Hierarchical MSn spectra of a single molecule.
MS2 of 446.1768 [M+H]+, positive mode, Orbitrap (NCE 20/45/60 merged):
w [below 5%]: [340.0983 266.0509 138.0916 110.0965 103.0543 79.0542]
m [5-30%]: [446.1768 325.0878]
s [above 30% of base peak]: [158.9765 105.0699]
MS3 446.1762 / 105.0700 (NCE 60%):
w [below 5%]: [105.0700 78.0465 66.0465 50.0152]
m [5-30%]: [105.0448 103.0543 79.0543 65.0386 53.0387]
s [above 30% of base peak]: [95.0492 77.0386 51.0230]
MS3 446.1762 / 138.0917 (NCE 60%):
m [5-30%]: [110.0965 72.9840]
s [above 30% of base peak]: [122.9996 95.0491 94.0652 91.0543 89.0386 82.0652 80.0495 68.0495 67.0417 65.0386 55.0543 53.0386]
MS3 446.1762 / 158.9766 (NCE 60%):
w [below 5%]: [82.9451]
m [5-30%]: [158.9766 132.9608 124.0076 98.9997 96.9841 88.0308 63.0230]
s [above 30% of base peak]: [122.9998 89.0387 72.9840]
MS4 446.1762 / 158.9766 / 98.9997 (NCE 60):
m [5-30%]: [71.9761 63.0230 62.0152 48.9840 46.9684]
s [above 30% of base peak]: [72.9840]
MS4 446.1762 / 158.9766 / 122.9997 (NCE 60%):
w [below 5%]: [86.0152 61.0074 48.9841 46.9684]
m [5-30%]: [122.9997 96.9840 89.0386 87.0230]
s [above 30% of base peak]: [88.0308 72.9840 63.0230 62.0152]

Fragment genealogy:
C24H30Cl2N3O+, minus C16H21Cl2N3O gives C8H9+
C24H30Cl2N3O+, minus C16H18Cl2N2 gives C8H12NO+
C24H30Cl2N3O+, minus C17H25N3O gives C7H5Cl2+, minus C2HCl gives C5H4Cl+
C24H30Cl2N3O+, minus C17H25N3O gives C7H5Cl2+, minus ClH gives C7H4Cl+
What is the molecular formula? C24H29Cl2N3O. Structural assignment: Cc1ccc(CNC(=O)N2CCCC3(CCN(Cc4ccc(Cl)c(Cl)c4)C3)C2)cc1.
